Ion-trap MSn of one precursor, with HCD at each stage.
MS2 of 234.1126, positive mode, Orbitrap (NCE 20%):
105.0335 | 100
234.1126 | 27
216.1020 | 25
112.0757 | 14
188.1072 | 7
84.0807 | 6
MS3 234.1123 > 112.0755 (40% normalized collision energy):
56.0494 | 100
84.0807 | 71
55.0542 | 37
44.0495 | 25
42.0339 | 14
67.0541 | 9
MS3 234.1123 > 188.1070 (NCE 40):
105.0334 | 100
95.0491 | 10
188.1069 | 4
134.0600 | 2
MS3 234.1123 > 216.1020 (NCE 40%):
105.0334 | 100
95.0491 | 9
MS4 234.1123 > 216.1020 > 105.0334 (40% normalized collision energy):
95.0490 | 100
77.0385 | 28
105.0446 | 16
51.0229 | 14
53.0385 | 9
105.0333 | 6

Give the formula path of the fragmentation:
C13H16NO3+ -(C7H6O2)-> C6H10NO+
C13H16NO3+ -(CH2O2)-> C12H14NO+
C13H16NO3+ -(H2O)-> C13H14NO2+ -(C6H9NO)-> C7H5O+
By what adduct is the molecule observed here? [M+H]+. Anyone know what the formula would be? C13H15NO3. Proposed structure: C(=O)(O)C1CCCN(C(=O)c2ccccc2)C1. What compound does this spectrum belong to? 1-Benzoylpiperidine-3-carboxylic acid.
